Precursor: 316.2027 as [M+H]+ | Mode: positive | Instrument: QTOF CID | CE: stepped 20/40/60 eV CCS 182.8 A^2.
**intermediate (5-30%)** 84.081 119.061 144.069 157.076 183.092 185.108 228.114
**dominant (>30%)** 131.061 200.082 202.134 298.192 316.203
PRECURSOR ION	C18H26N3O2+
FRAGMENTS	298.192 C18H24N3O+; 228.114 C13H14N3O+; 202.134 C12H16N3+; 200.082 C11H10N3O+; 144.069 C9H8N2+; 131.061 C8H7N2+; 119.061 C7H7N2+; 84.081 C5H10N+
FORMULA	C18H25N3O2
RDBE	8
SMILES	CC(C)C(O)CC(=O)N1CCC(c2c[nH]c3ncccc23)CC1
NAME	3-hydroxy-4-methyl-1-(4-{1H-pyrrolo[2,3-b]pyridin-3-yl}piperidin-1-yl)pentan-1-one
